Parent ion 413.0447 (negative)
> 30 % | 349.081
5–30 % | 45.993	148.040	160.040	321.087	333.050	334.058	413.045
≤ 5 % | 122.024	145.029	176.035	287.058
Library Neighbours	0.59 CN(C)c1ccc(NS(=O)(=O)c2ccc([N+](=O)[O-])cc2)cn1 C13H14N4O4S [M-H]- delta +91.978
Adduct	[M-H]-
Neutral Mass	414.0522
Formula	C19H14N2O7S
Fragments	349.081 C19H13N2O5-; 321.087 C18H13N2O4-; 45.993 NO2-
Groups	sulfone, ketone, nitro, benzene ring
Smiles	O=C1C(=Cc2ccc([N+](=O)[O-])cc2)CS(=O)(=O)CC1=Cc1ccc([N+](=O)[O-])cc1
Instrument	Orbitrap ID-X, MSn scans merged into one pseudo-MS2
Collision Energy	merged NCE 20/30/40/60
